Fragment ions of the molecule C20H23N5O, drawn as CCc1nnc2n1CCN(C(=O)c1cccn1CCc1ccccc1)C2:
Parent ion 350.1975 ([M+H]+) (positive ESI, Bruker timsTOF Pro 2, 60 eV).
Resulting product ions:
m/z;rel. int.;Annotation
105.0704;100;C8H9+
168.0811;32;C12H10N+
103.0545;30;C8H7+
131.0495;26;
180.0815;22;C13H10N+
170.0968;19;C12H12N+
77.0390;15;C6H5+
79.0548;14;C6H7+
Collision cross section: 176.8
